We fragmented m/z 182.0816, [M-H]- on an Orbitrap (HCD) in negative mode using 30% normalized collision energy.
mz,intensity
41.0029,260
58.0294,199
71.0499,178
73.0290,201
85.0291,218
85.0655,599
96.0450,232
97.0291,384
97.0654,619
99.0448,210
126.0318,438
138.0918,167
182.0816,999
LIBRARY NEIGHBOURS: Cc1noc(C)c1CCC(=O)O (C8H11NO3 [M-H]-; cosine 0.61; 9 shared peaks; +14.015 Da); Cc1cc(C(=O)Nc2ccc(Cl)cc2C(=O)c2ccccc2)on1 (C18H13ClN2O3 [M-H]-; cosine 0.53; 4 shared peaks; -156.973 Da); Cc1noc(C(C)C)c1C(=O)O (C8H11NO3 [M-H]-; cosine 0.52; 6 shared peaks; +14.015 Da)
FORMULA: C9H13NO3
FRAGMENTS: 96.0450 C5H6NO-, 85.0291 C4H5O2-, 41.0029 C2HO-
SMILES: CC(Cc1c(C)noc1C)C(=O)O
